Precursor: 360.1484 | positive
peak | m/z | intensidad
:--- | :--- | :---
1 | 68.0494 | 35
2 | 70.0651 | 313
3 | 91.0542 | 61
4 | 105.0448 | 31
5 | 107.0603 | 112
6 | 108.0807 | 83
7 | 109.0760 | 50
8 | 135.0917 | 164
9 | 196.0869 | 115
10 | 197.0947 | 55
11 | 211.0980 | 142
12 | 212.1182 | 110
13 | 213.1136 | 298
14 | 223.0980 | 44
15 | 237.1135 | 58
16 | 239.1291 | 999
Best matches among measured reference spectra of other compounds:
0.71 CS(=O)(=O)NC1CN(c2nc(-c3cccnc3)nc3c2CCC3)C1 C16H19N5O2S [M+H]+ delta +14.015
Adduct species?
[M+H]+
What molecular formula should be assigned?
C17H21N5O2S
Main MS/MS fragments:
239.1291 C14H15N4+; 237.1135 C14H13N4+; 223.0980 C13H11N4+; 213.1136 C12H13N4+; 211.0980 C12H11N4+; 197.0947 C12H11N3+; 196.0869 C12H10N3+; 70.0651 C4H8N+
Any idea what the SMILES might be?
CS(=O)(=O)NC1CC(Nc2nc(-c3cccnc3)nc3c2CCC3)C1
MS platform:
Orbitrap ID-X
CE:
NCE 60%
